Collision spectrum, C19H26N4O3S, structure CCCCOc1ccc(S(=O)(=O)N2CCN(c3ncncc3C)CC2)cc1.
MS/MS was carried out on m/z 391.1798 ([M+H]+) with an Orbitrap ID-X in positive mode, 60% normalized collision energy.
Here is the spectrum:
57.070 <5> <C4H9+>
65.038 <5> <C5H5+>
68.049 <6> <C4H6N+>
94.052 <6> <C5H6N2+>
109.028 <13>
109.076 <50>
110.071 <41> <C5H8N3+>
111.044 <5>
121.039 <11>
122.071 <36> <C6H8N3+>
123.079 <30> <C6H9N3+>
134.071 <7> <C7H8N3+>
136.087 <30> <C7H10N3+>
149.082 <4> <C7H9N4+>
150.102 <100> <C8H12N3+>
156.995 <17> <C6H5O3S+>
163.098 <21> <C8H11N4+>
177.114 <17> <C9H13N4+>
213.059 <6>
391.181 <4>
